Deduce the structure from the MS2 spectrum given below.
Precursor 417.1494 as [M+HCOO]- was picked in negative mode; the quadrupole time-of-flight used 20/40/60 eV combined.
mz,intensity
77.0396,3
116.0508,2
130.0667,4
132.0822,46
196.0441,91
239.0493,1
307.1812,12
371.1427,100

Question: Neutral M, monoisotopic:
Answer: 372.1508
Question: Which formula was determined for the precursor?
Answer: C21H25N2O5S-
Question: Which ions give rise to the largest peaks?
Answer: 371.1427 C20H23N2O3S-, 307.1812 C20H23N2O-, 196.0441 C9H10NO2S-, 132.0822 C9H10N-, 130.0667 C9H8N-
Question: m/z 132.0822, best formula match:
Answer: C9H10N-
Question: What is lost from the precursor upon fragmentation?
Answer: CH2O2 (formic acid from the adduct) to 371.1427
Question: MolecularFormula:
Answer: C20H24N2O3S
Question: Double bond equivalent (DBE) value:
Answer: 10
Question: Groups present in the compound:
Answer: sulfone, urea, benzene ring
Question: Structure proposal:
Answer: Cc1ccccc1CC(C)NC(=O)N1CCS(=O)(=O)c2ccccc2C1
